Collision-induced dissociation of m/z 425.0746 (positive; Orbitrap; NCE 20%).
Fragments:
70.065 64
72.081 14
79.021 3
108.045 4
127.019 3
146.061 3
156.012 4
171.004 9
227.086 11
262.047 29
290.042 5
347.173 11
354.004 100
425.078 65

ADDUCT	[M+H]+
NEUTRAL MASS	424.0682
CANDIDATE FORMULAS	C14H22Cl2N6OS2 (-0.1 ppm), C15H25ClF3O2PS2 (-0.2 ppm), C19H21ClN2O3S2 (-2.1 ppm), C18H13FN8S2 (-3.6 ppm), C19H19Cl2FN4S (-4.3 ppm); 152 CHNOPSFCl formulas within 5 ppm
FORMULA	C19H21ClN2O3S2
RDBE	10
SMILES	CC(Sc1ccc(Cl)cc1)C(=O)Nc1ccc(S(=O)(=O)N2CCCC2)cc1
NAME	2-[(4-chlorophenyl)sulfanyl]-N-[4-(1-pyrrolidinylsulfonyl)phenyl]propanamide
